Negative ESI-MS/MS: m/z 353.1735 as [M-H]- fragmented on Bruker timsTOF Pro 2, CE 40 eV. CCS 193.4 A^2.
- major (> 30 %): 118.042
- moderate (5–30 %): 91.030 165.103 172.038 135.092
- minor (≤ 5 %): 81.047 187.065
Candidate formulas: C18H22N6O2 (+1.0 ppm), C16H32Cl2N2O2 (-9.3 ppm), C19H27FO5 (-9.8 ppm); 52 CHNOPSFCl formulas within 10 ppm
Determine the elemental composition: C18H22N6O2
Give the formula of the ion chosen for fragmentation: C18H21N6O2-
Compute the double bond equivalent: 11
Structural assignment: Cc1c(C(=O)NC(C)c2nnc3ccccn23)cnn1C1CCOCC1
So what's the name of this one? 5-methyl-1-(oxan-4-yl)-N-(1-{[1,2,4]triazolo[4,3-a]pyridin-3-yl}ethyl)-1H-pyrazole-4-carboxamide
